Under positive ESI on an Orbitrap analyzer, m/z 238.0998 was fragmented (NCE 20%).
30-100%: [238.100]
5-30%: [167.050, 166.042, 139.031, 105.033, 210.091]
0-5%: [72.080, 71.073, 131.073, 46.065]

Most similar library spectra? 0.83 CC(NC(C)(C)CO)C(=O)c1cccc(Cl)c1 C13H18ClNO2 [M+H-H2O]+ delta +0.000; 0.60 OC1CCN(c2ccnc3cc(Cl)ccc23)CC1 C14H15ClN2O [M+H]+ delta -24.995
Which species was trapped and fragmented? [M+H-H2O]+
Write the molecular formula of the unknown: C13H18ClNO2
What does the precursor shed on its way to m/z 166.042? C4H8O
Which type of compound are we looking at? Organoheterocyclic compounds > Oxazinanes
What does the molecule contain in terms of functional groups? alcohol, secondary amine, benzene ring, morpholine, aryl chloride
What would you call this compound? Radafaxine
Structure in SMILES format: CC1NC(C)(C)COC1(O)c1cccc(Cl)c1
